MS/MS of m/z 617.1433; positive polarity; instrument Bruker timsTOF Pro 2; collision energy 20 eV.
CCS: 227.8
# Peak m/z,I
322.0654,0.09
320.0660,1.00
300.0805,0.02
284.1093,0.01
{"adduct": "[2M+Na]+", "formula": "C14H16ClNO4", "precursor_ion": "C28H32Cl2N2NaO8+"}
